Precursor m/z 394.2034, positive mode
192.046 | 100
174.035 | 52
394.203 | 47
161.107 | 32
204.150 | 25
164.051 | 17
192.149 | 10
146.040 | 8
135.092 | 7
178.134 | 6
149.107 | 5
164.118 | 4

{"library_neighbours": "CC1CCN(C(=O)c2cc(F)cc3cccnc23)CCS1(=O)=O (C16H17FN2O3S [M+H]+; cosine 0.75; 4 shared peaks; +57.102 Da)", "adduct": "[M+H]+", "neutral_mass": "393.1965", "candidate_formulas": "C22H24FN5O (-0.9 ppm), C17H24F5N5 (+2.4 ppm), C17H27N7O2S (+3.6 ppm); 32 CHNOPSFCl formulas within 5 ppm", "formula": "C22H24FN5O", "fragments": "204.150 C12H18N3+; 192.149 C11H18N3+; 174.035 C10H5FNO+; 161.107 C10H13N2+; 146.040 C9H5FN+", "smiles": "c1c(F)cc2cccnc2c1C(=O)N1CCC(c2nc(C)n3c2CNCC3)CC1", "instrument": "Orbitrap ID-X", "collision_energy": "stepped or merged NCE 20/45/60"}
